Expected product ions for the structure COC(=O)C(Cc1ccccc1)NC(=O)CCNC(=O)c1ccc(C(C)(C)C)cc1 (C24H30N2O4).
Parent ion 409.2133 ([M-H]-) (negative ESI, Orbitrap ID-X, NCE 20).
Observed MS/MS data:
144.081 4 C10H10N-
176.107 100 C11H14NO-
188.070 3 C11H10NO2-
200.070 53 C12H10NO2-
247.143 5 C14H19N2O2-
377.185 37 C23H25N2O3-
